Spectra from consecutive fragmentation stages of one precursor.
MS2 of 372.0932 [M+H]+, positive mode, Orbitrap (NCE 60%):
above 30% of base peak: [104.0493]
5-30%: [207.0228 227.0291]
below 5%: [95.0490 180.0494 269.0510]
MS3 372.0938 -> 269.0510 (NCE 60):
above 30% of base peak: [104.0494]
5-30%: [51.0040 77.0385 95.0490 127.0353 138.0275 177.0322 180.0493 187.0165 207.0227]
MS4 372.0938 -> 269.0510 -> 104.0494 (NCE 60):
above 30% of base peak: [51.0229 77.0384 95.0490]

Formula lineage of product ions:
C17H12F6N3+ -(C7H5N)-> C10H7F6N2+ -(C3HF6N)-> C7H6N+
Question: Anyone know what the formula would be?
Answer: C17H11F6N3
Question: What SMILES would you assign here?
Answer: N1=C(c2ccccc2)NC(c2ccccc2)=NC1(C(F)(F)F)C(F)(F)F
